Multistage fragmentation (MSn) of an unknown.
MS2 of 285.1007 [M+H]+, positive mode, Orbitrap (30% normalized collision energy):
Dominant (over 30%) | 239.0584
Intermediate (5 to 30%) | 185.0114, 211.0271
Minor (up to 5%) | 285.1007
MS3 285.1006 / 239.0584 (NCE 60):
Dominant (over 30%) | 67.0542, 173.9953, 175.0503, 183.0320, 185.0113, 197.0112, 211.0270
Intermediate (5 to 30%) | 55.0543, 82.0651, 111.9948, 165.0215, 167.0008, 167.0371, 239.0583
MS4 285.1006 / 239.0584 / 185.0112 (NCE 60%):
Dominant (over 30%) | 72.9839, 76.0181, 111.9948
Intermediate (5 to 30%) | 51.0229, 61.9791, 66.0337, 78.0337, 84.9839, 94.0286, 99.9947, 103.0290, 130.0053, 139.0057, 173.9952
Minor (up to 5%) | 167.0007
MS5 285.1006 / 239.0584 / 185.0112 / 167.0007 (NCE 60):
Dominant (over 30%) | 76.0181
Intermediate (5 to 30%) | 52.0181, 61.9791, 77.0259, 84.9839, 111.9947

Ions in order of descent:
C13H18ClN2O3+, minus C2H6O gives C11H12ClN2O2+, minus C4H6 gives C7H6ClN2O2+, minus H2O gives C7H4ClN2O+
- Assigned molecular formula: C13H17ClN2O3
- Structure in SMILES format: CCOC1CCCN(c2ncc(C(=O)O)cc2Cl)C1
- Assigned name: 5-chloro-6-(3-ethoxypiperidin-1-yl)pyridine-3-carboxylic acid
